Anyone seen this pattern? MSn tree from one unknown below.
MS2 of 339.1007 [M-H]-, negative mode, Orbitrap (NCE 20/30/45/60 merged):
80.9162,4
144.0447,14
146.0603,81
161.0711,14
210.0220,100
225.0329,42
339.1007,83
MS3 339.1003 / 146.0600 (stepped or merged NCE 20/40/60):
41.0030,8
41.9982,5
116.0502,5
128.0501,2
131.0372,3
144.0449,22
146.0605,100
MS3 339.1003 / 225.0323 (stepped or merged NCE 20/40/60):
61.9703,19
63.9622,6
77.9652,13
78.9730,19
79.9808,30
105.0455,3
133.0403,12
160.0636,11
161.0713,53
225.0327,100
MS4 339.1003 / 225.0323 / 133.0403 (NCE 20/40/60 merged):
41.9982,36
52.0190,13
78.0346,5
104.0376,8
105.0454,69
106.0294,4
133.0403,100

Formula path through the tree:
C15H19N2O5S-, minus C6H11NO4S gives C9H8NO-
C15H19N2O5S-, minus C6H10O2 gives C9H9N2O3S-
formula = C15H20N2O5S
smiles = CCCCC(NS(=O)(=O)c1ccc2c(c1)CCC(=O)N2)C(=O)O
name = N-[(2-oxo-1,2,3,4-tetrahydroquinolin-6-yl)sulfonyl]norleucine
